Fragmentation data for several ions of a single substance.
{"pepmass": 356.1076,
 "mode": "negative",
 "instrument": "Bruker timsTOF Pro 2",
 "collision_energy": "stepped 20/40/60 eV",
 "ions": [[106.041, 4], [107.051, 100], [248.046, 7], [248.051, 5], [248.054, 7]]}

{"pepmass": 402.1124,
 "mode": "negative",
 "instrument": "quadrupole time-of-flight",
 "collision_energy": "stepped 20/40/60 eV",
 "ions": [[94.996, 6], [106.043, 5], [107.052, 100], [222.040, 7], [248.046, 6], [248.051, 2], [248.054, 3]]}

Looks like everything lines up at 357.1149 from 356.1076 as [M-H]-, 357.1142 from 402.1124 as [M+HCOO]- neutral.
Q: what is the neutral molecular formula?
C18H19N3O3S
Assign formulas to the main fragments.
from the [M-H]- precursor, 248.051 C11H10N3O2S-; 107.051 C7H7O-; 106.041 C5H4N3-
Please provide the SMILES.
c1cscc1-c1nnc(CCC(=O)NCCOc2ccccc2C)o1
